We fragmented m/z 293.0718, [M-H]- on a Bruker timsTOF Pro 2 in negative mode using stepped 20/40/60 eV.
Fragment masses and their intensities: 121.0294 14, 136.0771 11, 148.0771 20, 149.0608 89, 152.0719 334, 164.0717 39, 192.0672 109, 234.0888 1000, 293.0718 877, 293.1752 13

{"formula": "C12H14N4O3S", "groups": "amide; imide", "smiles": "O=C(CN1C(=O)C2CCCCC2C1=O)Nc1nncs1"}
